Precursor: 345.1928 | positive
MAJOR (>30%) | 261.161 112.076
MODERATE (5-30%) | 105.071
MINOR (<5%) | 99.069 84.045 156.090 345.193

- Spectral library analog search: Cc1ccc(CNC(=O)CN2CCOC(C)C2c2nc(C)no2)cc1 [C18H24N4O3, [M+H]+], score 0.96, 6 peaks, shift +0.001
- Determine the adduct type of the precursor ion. [M+H]+
- Top-ranked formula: C18H24N4O3
- Fragment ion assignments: 261.161 C15H21N2O2+; 112.076 C6H10NO+; 105.071 C8H9+
- Annotated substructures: amide; tertiary amine; benzene ring; morpholine
- 2D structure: Cc1noc(C2C(C)OCCN2CC(=O)NCc2ccccc2C)n1
- So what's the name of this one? 2-[(2R,3S)-2-methyl-3-(3-methyl-1,2,4-oxadiazol-5-yl)morpholin-4-yl]-N-[(2-methylphenyl)methyl]acetamide
- Which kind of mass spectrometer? Bruker timsTOF Pro 2
- Energy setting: 20/40/60 eV combined
- CCS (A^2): 183.4
